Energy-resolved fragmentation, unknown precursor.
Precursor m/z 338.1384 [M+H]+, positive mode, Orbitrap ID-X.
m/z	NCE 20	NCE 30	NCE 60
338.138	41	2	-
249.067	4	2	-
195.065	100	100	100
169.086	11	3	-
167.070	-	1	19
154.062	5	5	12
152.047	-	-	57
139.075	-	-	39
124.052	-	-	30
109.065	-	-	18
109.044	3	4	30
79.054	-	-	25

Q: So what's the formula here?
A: C20H19NO4
Q: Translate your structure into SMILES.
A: O(C)c1cc(C(=O)Nc2ccc3ccccc3c2)cc(OC)c1OC
